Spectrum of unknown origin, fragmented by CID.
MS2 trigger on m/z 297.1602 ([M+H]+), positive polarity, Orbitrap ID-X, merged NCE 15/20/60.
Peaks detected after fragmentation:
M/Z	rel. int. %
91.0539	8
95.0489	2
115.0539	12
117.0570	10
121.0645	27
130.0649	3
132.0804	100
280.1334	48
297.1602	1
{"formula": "C18H20N2O2", "smiles": "COc1cccc(CC(=O)NC2Cc3ccccc3C2N)c1"}
